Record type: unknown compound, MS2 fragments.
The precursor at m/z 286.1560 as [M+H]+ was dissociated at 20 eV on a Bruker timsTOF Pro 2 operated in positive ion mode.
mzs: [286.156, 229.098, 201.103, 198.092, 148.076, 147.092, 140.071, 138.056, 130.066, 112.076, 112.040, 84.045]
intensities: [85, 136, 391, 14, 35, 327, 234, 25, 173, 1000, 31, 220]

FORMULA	C16H19N3O2
SMILES	CCc1ccccc1-c1noc(C2CC(=O)N(CC)C2)n1
